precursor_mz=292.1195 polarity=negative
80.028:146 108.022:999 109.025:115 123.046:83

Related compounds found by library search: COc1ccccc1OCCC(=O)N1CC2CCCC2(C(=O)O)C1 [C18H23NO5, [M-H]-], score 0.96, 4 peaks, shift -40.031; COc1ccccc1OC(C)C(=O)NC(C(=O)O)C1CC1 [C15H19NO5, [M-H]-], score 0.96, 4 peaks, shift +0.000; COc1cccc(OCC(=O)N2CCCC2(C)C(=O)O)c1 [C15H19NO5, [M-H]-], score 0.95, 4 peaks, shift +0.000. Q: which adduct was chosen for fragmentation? [M-H]-. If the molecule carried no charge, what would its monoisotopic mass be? 293.1263. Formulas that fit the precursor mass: C15H19NO5 (+1.5 ppm), C16H15N5O (-3.0 ppm), C8H17ClFN9 (-4.0 ppm), C13H16FN5O2 (-6.9 ppm); 22 CHNOPSFCl formulas within 10 ppm. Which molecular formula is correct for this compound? C15H19NO5. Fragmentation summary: 123.046 C7H7O2-, 108.022 C6H4O2-, 80.028 C5H4O-. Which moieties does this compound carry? carboxylic acid, amide, methoxy, benzene ring. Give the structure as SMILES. COc1cccc(OC(C)CNC(=O)C2CC2C(=O)O)c1. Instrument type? Bruker timsTOF Pro 2. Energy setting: 60 eV. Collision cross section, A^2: 170.6.
